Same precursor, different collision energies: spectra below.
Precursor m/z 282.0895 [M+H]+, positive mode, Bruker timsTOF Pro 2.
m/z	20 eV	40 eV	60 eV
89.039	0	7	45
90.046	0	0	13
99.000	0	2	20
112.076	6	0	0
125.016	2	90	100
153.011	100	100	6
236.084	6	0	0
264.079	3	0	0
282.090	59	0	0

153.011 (C8H6ClO+) is most intense at low collision energy but is overtaken by 125.016 (C7H6Cl+) at high collision energy.
{"formula": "C14H16ClNO3", "smiles": "Cc1cc(Cl)cc(C(=O)N2CCC(C(=O)O)CC2)c1"}
